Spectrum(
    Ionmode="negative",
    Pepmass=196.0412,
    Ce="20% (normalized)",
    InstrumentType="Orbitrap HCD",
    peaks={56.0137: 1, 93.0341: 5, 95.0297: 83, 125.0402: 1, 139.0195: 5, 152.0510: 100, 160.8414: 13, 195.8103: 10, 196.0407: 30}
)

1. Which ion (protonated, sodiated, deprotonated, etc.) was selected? [M-H]-
2. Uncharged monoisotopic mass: 197.0488
3. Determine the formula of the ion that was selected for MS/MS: C9H7FNO3-
4. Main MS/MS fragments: 152.0510 C8H7FNO-; 95.0297 C6H4F-
5. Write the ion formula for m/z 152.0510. C8H7FNO-
6. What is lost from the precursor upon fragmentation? CO2 (carbon dioxide) to 152.0510
7. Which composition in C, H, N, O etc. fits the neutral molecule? C9H8FNO3
8. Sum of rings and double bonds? 6
9. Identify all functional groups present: carboxylic acid, amide, benzene ring, aryl fluoride
10. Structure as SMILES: N(CC(=O)O)C(=O)c1cccc(F)c1
